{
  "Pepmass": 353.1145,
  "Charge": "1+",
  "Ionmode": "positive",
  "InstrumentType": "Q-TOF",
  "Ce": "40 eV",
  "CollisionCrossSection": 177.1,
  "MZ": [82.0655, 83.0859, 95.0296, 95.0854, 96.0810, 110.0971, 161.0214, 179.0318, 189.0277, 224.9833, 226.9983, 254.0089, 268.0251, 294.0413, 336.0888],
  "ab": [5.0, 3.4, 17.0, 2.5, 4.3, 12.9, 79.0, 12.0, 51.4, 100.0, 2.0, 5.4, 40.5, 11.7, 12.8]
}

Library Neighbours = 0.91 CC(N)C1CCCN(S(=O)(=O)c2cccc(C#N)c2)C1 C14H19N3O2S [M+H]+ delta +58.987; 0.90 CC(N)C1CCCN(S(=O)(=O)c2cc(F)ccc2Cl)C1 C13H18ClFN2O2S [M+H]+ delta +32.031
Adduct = [M+H]+
Neutral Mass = 352.1068
Formula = C14H19F3N2O3S
Neutral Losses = H3N (ammonia) to 336.0888
Rdbe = 5
Groups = primary amine; sulfonamide; benzene ring; piperidine; trifluoromethyl
Smiles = CC(N)C1CCCN(S(=O)(=O)c2cccc(OC(F)(F)F)c2)C1
